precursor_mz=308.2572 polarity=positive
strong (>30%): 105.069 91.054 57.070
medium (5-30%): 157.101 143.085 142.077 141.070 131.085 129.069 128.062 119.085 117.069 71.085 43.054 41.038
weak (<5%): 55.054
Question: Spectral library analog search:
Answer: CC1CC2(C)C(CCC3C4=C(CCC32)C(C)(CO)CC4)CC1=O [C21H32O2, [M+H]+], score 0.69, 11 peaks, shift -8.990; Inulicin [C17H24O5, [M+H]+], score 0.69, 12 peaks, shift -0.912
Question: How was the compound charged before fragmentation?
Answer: [M+H]+
Question: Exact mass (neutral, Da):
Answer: 307.2511
Question: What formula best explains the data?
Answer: C19H33NO2
Question: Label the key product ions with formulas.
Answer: 143.085 C11H11+, 142.077 C11H10+, 129.069 C10H9+, 105.069 C8H9+, 91.054 C7H7+, 57.070 C4H9+, 43.054 C3H7+, 41.038 C3H5+
Question: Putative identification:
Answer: Fingolimod
Question: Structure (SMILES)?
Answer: CCCCCCCCc1ccc(CCC(N)(CO)CO)cc1
Question: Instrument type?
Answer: Orbitrap ID-X
Question: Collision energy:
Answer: NCE 60%
